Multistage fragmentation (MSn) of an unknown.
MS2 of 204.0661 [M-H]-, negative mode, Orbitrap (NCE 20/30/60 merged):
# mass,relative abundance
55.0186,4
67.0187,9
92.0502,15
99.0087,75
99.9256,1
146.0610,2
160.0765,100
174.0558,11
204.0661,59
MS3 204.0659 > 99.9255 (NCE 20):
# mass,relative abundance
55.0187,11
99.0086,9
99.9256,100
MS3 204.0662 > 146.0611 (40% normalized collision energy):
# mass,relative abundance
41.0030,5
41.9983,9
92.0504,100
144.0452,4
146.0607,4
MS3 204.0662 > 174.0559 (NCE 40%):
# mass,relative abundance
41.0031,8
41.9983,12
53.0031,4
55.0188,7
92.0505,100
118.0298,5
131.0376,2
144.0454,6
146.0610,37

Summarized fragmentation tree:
C11H10NO3- -(C2H2O2)-> C9H8NO-
C11H10NO3- -(CH2O)-> C10H8NO2-
Formula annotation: C11H11NO3. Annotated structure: O=C(O)C1CC(=O)N(c2ccccc2)C1.
